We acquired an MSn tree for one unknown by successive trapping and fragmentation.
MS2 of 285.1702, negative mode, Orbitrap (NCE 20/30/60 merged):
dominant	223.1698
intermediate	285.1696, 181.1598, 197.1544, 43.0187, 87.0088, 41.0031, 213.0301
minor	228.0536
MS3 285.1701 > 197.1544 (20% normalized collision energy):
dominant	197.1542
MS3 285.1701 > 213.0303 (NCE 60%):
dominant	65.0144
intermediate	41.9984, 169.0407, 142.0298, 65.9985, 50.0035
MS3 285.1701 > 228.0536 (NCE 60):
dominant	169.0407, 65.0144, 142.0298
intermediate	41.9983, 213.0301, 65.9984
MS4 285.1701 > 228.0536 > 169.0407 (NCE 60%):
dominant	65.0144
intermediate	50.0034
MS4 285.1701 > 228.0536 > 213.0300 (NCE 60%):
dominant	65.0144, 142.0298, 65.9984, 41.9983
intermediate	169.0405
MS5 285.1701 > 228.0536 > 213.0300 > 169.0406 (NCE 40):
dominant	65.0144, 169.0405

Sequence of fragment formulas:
C15H25O5- -(C3H4O3)-> C12H21O2-
{"adduct": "[M-H]-", "formula": "C15H26O5", "smiles": "C=CCCCCCCCCC(C(=O)O)C(O)CC(=O)O"}
